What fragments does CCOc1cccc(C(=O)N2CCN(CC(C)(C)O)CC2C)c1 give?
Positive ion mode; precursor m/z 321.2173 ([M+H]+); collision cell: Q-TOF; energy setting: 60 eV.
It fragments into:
65.039   27%, 77.039   99%, 91.055   67%, 92.026   13%,
93.034   65%, 93.070   5%, 97.076   8%, 98.084   2%,
103.054   11%, 121.029   43%, 121.065   100%, 149.060   46%
CCS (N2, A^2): 186.0
